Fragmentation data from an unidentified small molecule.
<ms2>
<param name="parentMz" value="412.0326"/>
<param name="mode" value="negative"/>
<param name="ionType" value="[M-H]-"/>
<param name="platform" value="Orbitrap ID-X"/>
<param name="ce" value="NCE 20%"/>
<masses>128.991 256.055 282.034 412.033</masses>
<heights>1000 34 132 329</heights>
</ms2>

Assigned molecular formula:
C20H13ClFN3O2S
Any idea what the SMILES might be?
CN1C(=O)c2cccnc2Sc2cc(NC(=O)c3c(F)cccc3Cl)ccc21
